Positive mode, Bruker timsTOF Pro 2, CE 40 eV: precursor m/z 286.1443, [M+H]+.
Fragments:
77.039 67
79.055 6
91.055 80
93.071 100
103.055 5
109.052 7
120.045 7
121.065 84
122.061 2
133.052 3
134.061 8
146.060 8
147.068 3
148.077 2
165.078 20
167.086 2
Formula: C17H19NO3
Smiles: OCC1CN(Cc2ccc(CO)cc2)c2ccccc2O1
